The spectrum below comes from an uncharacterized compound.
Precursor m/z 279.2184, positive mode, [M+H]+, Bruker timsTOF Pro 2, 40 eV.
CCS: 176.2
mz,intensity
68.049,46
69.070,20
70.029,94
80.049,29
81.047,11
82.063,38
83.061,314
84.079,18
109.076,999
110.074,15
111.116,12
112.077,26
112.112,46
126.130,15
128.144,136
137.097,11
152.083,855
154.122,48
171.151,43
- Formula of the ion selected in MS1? C15H27N4O+
- m/z 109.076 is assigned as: C6H9N2+
- Identify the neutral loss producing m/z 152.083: C8H17N
- Based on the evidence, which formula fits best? C15H26N4O
- What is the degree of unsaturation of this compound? 5
- Propose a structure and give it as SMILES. C1CN(C(=O)NC(C)c2cnn(C)c2)CCC(C)(C)C1
